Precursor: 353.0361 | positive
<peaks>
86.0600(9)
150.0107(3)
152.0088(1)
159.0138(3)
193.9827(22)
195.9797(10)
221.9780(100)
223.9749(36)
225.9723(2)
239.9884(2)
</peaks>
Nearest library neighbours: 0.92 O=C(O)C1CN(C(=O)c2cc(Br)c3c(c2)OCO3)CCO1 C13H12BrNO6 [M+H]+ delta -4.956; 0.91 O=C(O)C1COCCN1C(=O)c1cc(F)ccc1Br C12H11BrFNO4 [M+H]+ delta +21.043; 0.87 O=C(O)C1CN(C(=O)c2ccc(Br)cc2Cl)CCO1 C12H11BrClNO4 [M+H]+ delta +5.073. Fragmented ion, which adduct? [M+H]+. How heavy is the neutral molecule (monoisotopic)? 352.0285. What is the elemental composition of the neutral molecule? C15H13ClN2O4S. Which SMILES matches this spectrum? O=C(O)C1COCCN1C(=O)c1csc(-c2cccc(Cl)c2)n1. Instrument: Bruker timsTOF Pro 2. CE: 40 eV. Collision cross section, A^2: 178.9.
